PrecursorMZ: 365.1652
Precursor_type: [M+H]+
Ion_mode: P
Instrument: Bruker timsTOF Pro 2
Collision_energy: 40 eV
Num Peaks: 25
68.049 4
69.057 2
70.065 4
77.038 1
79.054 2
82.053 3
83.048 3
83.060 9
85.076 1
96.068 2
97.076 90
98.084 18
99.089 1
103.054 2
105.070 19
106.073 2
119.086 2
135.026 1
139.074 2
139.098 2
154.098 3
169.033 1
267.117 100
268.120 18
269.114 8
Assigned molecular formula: C17H24N4O3S
functional_groups: tertiary amine; sulfonamide; benzene ring; piperazine
Tentative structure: CCc1nc(CN2CCN(S(=O)(=O)c3ccccc3CC)CC2)no1
Name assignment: 1-[(5-ethyl-1,2,4-oxadiazol-3-yl)methyl]-4-(2-ethylbenzenesulfonyl)piperazine
